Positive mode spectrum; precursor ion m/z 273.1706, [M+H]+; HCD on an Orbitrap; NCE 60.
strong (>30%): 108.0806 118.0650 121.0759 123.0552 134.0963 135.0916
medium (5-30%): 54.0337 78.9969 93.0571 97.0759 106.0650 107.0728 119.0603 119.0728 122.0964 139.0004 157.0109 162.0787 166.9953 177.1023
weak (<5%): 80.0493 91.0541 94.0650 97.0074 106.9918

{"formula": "C15H20N4O", "smiles": "C(C)c1cnccc1C(C)NC(=O)c1cc(C)nn1C", "name": "N-[1-(3-ethylpyridin-4-yl)ethyl]-1,3-dimethyl-1H-pyrazole-5-carboxamide"}
